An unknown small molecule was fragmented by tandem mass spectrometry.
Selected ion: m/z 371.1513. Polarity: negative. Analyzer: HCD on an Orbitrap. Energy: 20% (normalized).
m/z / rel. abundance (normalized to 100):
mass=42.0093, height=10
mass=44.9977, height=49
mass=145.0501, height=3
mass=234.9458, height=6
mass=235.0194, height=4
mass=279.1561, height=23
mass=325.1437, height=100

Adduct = [M+HCOO]-
Formula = C13H22N6O2S
Smiles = [N-]=[N+]=NCCCNC(=O)CCCCC1SCC2NC(=O)NC21
Name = N-(3-Azidopropyl)biotinamide
